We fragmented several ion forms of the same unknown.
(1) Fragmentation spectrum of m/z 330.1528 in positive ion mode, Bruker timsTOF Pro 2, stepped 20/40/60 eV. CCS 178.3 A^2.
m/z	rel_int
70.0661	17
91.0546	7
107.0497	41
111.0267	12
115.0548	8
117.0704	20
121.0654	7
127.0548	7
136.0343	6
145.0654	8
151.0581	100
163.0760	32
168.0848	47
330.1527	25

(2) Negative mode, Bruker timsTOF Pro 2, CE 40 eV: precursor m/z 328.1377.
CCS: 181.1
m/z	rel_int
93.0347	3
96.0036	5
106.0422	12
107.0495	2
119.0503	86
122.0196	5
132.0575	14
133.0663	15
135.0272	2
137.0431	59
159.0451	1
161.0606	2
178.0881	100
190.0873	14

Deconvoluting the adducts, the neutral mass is 329.1455 from 330.1528 as [M+H]+; 329.1450 from 328.1377 as [M-H]-.
Identify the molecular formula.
C19H23NO2S
Which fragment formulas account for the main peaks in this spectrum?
from the [M-H]- precursor, 190.0873 C11H12NO2-; 178.0881 C10H12NO2-; 137.0431 C8H9S-; 133.0663 C9H9O-; 119.0503 C8H7O-
Identify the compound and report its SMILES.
C1CCN(C(=O)CCCc2ccc(O)cc2)C1c1ccc(C)s1
Annotated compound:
4-(4-hydroxyphenyl)-1-[2-(5-methylthiophen-2-yl)pyrrolidin-1-yl]butan-1-one
